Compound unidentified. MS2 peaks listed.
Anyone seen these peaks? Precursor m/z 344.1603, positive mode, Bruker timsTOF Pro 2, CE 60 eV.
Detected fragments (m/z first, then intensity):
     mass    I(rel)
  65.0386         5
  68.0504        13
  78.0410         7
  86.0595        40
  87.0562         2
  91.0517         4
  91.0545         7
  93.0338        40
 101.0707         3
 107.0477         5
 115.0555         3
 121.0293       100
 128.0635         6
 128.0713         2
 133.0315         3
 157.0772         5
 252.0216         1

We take [M+H]+, so the intact neutral weighs 344.1603 - 1.0073 = 343.1530 Da.
53 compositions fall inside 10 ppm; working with C18H21N3O4 (-0.5 ppm; RDBE 10).
Fragment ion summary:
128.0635 C10H8+, loss of C8H14N3O4
121.0293 C7H5O2+, loss of C11H17N3O2
93.0338 C6H5O+, loss of C12H17N3O3
91.0545 C7H7+, loss of C11H15N3O4
86.0595 C4H8NO+, loss of C14H14N2O3
68.0504 C4H6N+, loss of C14H16N2O4
65.0386 C5H5+, loss of C13H17N3O4
These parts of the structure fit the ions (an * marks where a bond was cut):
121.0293 *Oc1ccccc1C(*)=O
93.0338 *Oc1ccccc1*
86.0595 *C1CC(O)CN1*
Identified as (3R,5R)-1-(2-cyclobutoxybenzoyl)-5-(3-methyl-1,2,4-oxadiazol-5-yl)pyrrolidin-3-ol (C18H21N3O4); SMILES: Cc1noc(C2CC(O)CN2C(=O)c2ccccc2OC2CCC2)n1
